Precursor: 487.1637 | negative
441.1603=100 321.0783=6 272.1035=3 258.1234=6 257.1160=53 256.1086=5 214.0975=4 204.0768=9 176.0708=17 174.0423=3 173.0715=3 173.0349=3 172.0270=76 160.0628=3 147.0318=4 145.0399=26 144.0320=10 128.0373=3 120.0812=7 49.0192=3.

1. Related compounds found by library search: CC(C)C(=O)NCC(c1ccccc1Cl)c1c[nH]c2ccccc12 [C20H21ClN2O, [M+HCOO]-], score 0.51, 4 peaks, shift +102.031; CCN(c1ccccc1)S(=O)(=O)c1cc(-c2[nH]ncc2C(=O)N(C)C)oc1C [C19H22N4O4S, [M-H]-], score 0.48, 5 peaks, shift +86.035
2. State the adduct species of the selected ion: [M+HCOO]-
3. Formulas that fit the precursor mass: C10H30Cl2FN10O2P (+0.7 ppm), C15H31N4O7PS (+0.9 ppm), C23H27FN4S2 (-1.4 ppm), C22H26N4O4S (-4.5 ppm); 110 CHNOPSFCl formulas within 5 ppm
4. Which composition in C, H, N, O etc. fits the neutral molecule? C22H26N4O4S
5. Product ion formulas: 258.1234 C14H16N3O2-, 256.1086 C14H14N3O2-, 214.0975 C12H12N3O-, 204.0768 C10H10N3O2-, 120.0812 C8H10N-
6. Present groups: amide, aniline nitrogen, sulfonamide, benzene ring, piperidine, furan, pyrazole
7. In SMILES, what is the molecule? N(C)(c1ccc(C)cc1)S(=O)(=O)c1cc(-c2[nH]ncc2C(=O)N2CCCCC2)oc1C
8. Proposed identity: N,2-DIMETHYL-N-(4-METHYLPHENYL)-5-[4-(PIPERIDINE-1-CARBONYL)-1H-PYRAZOL-5-YL]FURAN-3-SULFONAMIDE
9. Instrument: Orbitrap ID-X
10. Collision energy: merged NCE 20/30/60
